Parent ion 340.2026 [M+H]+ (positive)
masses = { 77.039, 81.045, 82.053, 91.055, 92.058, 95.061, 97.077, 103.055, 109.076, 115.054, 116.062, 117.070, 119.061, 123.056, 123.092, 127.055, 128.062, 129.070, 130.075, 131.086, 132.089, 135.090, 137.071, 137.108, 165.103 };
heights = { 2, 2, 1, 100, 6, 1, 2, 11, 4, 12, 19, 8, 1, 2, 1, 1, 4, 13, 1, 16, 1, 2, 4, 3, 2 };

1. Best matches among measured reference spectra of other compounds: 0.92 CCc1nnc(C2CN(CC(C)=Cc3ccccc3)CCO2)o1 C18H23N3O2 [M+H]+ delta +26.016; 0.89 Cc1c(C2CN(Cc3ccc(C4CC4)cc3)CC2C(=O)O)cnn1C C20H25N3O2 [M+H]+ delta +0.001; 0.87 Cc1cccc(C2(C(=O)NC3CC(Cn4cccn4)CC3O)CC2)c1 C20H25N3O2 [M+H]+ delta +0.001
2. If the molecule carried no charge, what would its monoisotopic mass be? 339.1947
3. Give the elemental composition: C20H25N3O2
4. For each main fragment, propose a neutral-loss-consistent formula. 131.086 C10H11+, 129.070 C10H9+, 128.062 C10H8+, 116.062 C9H8+, 115.054 C9H7+, 109.076 C6H9N2+, 103.055 C8H7+, 91.055 C7H7+
5. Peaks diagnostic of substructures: 91.055 = benzyl/tropylium, 77.039 = phenyl
6. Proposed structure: CCn1ccnc1C1OCCC1NC(=O)C1(Cc2ccccc2)CC1
7. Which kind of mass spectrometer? Bruker timsTOF Pro 2
8. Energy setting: 60 eV
9. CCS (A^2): 181.0
